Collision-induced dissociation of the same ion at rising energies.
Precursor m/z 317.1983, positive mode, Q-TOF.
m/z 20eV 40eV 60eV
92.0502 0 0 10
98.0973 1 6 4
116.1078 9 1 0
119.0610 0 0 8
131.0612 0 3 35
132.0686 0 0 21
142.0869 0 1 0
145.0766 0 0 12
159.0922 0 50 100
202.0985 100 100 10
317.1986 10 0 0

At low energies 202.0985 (C11H12N3O+) dominates the spectrum; 159.0922 (C10H11N2+) does so at high energies.
Q: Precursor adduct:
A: [M+H]+
Q: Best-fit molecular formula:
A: C17H24N4O2
Q: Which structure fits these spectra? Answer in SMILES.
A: CC1(O)CCN(C(=O)NCCCc2nc3ccccc3[nH]2)CC1
